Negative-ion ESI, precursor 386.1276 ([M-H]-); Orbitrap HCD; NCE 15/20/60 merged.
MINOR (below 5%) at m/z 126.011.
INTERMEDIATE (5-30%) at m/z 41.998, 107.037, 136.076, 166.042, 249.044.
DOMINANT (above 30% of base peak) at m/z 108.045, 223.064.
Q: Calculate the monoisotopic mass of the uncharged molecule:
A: 387.1350
Q: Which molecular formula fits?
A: C20H22ClN3O3
Q: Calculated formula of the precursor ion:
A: C20H21ClN3O3-
Q: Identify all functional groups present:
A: lactam; urea; benzene ring; aryl chloride
Q: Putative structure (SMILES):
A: CCOc1ccccc1NC(=O)NCC1CC(=O)N(c2ccc(Cl)cc2)C1
